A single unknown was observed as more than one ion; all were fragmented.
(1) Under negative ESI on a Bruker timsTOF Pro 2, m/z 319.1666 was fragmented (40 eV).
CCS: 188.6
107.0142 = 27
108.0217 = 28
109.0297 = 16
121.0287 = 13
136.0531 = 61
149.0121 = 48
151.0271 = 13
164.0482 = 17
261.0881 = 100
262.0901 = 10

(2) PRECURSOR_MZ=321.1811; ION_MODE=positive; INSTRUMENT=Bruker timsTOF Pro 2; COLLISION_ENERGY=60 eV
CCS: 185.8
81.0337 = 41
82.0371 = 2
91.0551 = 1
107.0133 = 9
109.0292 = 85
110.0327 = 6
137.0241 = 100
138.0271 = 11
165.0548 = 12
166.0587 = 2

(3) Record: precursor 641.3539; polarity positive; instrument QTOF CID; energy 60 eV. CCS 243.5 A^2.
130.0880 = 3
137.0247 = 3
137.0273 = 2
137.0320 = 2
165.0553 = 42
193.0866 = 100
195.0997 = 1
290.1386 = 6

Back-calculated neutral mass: 320.1739 from 319.1666 as [M-H]-; 320.1738 from 321.1811 as [M+H]+; 320.1733 from 641.3539 as [2M+H]+.
Which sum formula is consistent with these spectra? C17H24N2O4
Which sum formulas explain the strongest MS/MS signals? from the [M-H]- precursor, 261.0881 C13H13N2O4-; 164.0482 C9H8O3-; 136.0531 C8H8O2-; 108.0217 C6H4O2-; 107.0142 C6H3O2-
Structure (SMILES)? CCOc1ccc(C(=O)NC2CCC(=O)N(C)C2)cc1OCC
